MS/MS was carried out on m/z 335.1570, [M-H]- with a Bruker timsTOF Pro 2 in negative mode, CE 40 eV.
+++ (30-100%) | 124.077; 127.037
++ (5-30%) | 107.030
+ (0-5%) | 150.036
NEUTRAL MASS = 336.1649
FORMULA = C18H22F2N2O2
FRAGMENTS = 150.036 C8H5FNO-; 127.037 C7H5F2-; 124.077 C7H10NO-; 107.030 C7H4F-
GROUPS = amide, benzene ring, aryl fluoride
SMILES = c1cc(F)cc(CC(=O)NC2CCCC(C(=O)NC3CC3)C2)c1F
